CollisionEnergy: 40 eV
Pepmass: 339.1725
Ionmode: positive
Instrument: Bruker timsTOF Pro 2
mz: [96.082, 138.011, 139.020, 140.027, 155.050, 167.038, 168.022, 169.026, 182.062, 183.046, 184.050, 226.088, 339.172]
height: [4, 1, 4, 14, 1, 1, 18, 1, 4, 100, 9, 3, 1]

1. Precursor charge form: [M+H]+
2. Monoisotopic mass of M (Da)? 338.1642
3. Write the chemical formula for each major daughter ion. 183.046 C9H8FO3+, 140.027 C7H5FO2+, 139.020 C7H4FO2+
4. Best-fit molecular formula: C17H23FN2O4
5. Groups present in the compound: amide; methoxy; tertiary amine; benzene ring; piperidine; morpholine; aryl fluoride
6. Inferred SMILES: COc1ccc(F)c(C(=O)N2CCOC3CCN(C)CC32)c1OC
